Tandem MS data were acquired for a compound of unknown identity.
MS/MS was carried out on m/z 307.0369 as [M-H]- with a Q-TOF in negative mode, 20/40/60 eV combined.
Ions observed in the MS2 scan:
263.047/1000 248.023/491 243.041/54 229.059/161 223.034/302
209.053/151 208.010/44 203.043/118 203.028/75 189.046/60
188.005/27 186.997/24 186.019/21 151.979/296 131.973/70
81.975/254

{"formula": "C11H11F3N2O3S", "smiles": "CN(Cc1nc(C(F)(F)F)cs1)C(=O)C1(C(=O)O)CC1"}
